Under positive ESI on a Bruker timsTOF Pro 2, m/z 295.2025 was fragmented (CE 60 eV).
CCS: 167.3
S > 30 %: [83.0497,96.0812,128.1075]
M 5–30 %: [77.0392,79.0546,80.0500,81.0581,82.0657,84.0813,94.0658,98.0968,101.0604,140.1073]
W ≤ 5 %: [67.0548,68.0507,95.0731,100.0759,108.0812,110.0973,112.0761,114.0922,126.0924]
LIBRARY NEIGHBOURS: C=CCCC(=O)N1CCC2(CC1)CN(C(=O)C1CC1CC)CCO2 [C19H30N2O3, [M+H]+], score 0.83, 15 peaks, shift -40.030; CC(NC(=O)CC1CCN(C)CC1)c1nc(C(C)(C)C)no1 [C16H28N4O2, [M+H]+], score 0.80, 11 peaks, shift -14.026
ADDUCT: [M+H]+
FORMULA: C16H26N2O3
PRECURSOR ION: C16H27N2O3+
FRAGMENTS: 128.1075 C7H14NO+, 96.0812 C6H10N+, 83.0497 C5H7O+
GROUPS: amide; piperidine; morpholine
SMILES: CCC(=O)N1CCOC2(CCN(C(=O)C3CC3C)CC2)C1
NAME: 1-{9-[(1S,2S)-2-methylcyclopropanecarbonyl]-1-oxa-4,9-diazaspiro[5.5]undecan-4-yl}propan-1-one
